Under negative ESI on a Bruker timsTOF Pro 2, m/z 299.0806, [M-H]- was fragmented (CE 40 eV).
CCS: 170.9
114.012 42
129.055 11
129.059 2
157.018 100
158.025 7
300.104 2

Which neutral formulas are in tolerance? C10H20O8S (0.0 ppm), C13H17ClN2O4 (+0.6 ppm), C11H19ClF2N2OS (+1.4 ppm), C17H11F3N2 (+1.5 ppm), C9H18FN2O6P (-2.6 ppm); 48 CHNOPSFCl formulas within 10 ppm
What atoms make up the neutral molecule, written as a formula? C13H17ClN2O4
Elemental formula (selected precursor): C13H16ClN2O4-
Major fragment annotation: 157.018 C6H6ClN2O-, 129.055 C6H9O3-, 114.012 C5H5ClN-
Structural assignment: O1CCC(CNC(=O)c2cc(Cl)cn2C)(C(=O)O)CC1
Compound: 4-{[(4-chloro-1-methyl-1H-pyrrol-2-yl)formamido]methyl}oxane-4-carboxylic acid
